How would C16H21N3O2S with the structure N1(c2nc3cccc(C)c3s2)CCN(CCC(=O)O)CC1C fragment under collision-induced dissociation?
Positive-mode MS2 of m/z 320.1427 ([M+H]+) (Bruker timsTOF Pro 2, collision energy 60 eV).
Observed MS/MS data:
Abundant (>30%) | 123.026 / 131.073 / 149.030 [C8H7NS+] / 150.037 [C8H8NS+] / 163.040 / 164.041 [C8H8N2S+] / 164.053 / 165.049 [C8H9N2S+] / 177.049 [C9H9N2S+] / 189.048 [C10H9N2S+] / 191.064 [C10H11N2S+]
Less abundant (5-30%) | 94.065 [C6H8N+]
Ion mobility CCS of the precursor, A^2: 177.5
